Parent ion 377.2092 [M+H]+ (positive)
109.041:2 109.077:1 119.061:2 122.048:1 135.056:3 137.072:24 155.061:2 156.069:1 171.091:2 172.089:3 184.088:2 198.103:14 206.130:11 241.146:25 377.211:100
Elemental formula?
C21H24N6O
Exercise: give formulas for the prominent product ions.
241.146 C14H17N4+, 198.103 C12H12N3+, 137.072 C7H9N2O+
Write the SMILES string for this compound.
CC(C)c1[nH]ncc1C(=O)N1CCN(c2ccnc(-c3ccccc3)n2)CC1
Instrument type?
Bruker timsTOF Pro 2
Energy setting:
stepped 20/40/60 eV
Collision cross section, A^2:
200.7
